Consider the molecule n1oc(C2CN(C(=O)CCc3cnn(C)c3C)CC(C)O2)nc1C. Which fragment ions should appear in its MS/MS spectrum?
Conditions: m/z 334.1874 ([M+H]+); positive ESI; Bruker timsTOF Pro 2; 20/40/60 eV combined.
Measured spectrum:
# m/e;rel_int (%)
109.0766;100
334.1884;69
151.0870;18
184.1085;8
100.0761;4
97.0765;3
